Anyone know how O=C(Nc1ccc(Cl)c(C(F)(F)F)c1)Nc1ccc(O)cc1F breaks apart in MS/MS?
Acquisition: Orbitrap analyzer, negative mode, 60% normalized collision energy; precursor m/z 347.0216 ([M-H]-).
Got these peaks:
dominant [over 30%]: [152.014	193.998 [C7H4ClF3N-]	126.035	41.998 [CNO-]	104.014	78.034 [C5H4N-]]
intermediate [5 to 30%]: [125.027	243.036	291.038 [C14H6F3N2O2-]	95.013	76.019 [C5H2N-]	106.029 [C6H4NO-]	326.006	251.025	217.998	299.019 [C13H7ClF3N2O-]]
